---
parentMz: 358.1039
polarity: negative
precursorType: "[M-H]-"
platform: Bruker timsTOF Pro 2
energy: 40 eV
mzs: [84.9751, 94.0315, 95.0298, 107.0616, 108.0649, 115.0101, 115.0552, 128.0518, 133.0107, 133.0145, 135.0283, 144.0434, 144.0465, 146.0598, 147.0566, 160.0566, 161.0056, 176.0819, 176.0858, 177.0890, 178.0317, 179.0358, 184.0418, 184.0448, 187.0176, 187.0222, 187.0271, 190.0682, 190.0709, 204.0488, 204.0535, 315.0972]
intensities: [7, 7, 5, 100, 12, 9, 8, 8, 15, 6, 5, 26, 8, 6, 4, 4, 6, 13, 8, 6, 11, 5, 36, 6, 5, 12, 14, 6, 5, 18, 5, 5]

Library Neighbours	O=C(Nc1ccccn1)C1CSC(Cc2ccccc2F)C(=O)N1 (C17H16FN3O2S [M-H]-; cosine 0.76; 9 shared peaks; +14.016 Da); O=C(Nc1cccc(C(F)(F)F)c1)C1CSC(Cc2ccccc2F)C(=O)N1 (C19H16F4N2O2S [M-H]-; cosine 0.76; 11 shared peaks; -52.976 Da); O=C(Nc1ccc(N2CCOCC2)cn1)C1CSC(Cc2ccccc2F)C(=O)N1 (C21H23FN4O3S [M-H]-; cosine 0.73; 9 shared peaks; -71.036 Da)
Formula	C18H18FN3O2S
Fragments	204.0488 C11H10NOS-; 184.0418 C11H6NO2-; 176.0819 C9H10N3O-; 133.0107 C8H5S-; 107.0616 C6H7N2-
Smiles	Cc1ccc(NC(=O)C2CSC(Cc3ccccc3F)C(=O)N2)nc1
